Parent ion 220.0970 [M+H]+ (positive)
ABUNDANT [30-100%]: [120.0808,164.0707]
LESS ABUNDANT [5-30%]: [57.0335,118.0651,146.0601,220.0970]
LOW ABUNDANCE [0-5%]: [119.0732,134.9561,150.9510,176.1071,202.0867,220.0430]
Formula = C12H13NO3
Fragments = 164.0707 C9H10NO2+, 146.0601 C9H8NO+, 120.0808 C8H10N+, 118.0651 C8H8N+, 57.0335 C3H5O+
Groups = carboxylic acid; amide; benzene ring
Smiles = c1cc(C(=O)O)cc2c1N(C(=O)CC)CC2
Instrument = Orbitrap ID-X
Collision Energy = NCE 30%
